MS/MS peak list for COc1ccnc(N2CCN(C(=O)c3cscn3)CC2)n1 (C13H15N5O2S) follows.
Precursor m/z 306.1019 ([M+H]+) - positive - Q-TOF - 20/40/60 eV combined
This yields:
306.103(100) (C13H16N5O2S+), 111.986(49) (C4H2NOS+)
155.028(20) (C6H7N2OS+), 152.083(13) (C7H10N3O+)
111.002(11) (C4H3N2S+), 83.991(8) (C3H2NS+)
263.060(3) (C11H11N4O2S+), 288.092(3) (C13H14N5OS+)
109.041(2) (C5H5N2O+), 181.044(2) (C8H9N2OS+)
CCS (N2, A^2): 165.5
